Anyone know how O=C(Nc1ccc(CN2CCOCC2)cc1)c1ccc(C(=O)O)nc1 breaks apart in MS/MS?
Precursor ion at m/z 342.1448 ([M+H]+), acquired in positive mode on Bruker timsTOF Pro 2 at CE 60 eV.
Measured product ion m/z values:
# ProductMz;int;label
77.0390;2;C6H5+
78.0345;82;C5H4N+
84.0815;4;C5H10N+
90.0479;2;C7H6+
94.0290;3;C5H4NO+
104.0136;25;C6H2NO+
106.0293;66;C6H4NO+
106.0657;18;C7H8N+
107.0497;17;
122.0241;100;C6H4NO2+
132.0447;2;C8H6NO+
150.0193;53;C7H4NO3+
181.0762;5;C12H9N2+
182.0834;4;
183.0922;11;C12H11N2+
